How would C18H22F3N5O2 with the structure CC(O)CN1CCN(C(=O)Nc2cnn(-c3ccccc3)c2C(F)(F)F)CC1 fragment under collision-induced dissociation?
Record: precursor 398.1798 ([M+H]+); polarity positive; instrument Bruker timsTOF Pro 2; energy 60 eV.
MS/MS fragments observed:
70.0662;5 "C4H8N+",72.0818;7 "C4H10N+",83.0612;6 "C4H7N2+",84.0690;22 "C4H8N2+",84.0814;33 "C5H10N+",85.0765;5 "C4H9N2+",87.0919;7 "C4H11N2+",98.0971;74 "C6H12N+",102.0920;12 "C5H12NO+",112.1002;4 "C6H12N2+",125.1086;3 "C7H13N2+",127.1238;80 "C7H15N2+",134.0401;7,143.1184;4 "C7H15N2O+",145.1342;100 "C7H17N2O+",159.0363;10,179.0422;13,186.0472;6,214.0419;43,234.0487;10
